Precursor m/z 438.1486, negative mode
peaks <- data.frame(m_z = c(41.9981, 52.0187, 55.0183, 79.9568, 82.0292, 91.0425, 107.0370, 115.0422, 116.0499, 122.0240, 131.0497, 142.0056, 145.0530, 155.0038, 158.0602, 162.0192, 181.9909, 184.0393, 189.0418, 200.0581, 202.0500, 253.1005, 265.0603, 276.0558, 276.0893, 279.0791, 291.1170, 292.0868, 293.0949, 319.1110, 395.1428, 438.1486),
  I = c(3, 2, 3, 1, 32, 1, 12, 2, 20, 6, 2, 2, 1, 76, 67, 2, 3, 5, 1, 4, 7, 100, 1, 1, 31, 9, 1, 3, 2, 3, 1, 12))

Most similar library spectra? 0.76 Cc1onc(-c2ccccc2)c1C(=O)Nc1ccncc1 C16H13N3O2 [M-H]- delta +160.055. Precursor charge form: [M-H]-. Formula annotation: C23H25N3O4S. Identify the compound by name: 5-methyl-N-{4-[(4-methylpiperidin-1-yl)sulfonyl]phenyl}-3-phenyl-1,2-oxazole-4-carboxamide. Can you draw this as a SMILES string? c1(-c2noc(C)c2C(=O)Nc2ccc(S(=O)(=O)N3CCC(C)CC3)cc2)ccccc1. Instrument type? Orbitrap ID-X. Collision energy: 45% (normalized).
